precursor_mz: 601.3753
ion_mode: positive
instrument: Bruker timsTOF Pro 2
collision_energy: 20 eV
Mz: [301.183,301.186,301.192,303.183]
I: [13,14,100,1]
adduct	[2M+H]+
formula	C18H24N2O2
